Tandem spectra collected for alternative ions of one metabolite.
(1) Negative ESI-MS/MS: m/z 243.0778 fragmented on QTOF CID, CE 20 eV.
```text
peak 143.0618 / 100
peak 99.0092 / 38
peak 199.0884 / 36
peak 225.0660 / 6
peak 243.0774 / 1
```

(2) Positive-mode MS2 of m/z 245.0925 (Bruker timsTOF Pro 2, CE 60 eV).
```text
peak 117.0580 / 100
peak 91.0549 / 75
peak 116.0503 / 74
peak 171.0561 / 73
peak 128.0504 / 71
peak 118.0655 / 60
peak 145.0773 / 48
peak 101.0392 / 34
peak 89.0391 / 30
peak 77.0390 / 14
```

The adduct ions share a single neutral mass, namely 244.0851 from 243.0778 as [M-H]-; 244.0852 from 245.0925 as [M+H]+.
formula	C13H12N2O3
fragments	from the [M-H]- precursor, 225.0660 C13H9N2O2-, 199.0884 C12H11N2O-, 143.0618 C9H7N2-, 99.0092 C4H3O3-
smiles	n1cc(NC(=O)CCC(=O)O)cc2ccccc12
